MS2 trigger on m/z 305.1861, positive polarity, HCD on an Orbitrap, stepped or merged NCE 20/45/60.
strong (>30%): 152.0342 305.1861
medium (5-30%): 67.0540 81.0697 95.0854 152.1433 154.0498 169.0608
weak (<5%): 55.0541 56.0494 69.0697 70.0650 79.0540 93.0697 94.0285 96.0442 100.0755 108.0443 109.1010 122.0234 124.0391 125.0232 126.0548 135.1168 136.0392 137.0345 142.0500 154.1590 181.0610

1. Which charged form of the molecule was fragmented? [M+H]+
2. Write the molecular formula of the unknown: C17H24N2O3
3. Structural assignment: COc1cc(=O)[nH]cc1C(=O)N1CCCC1C1CCCCC1
4. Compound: 5-(2-cyclohexylpyrrolidine-1-carbonyl)-4-methoxy-1,2-dihydropyridin-2-one
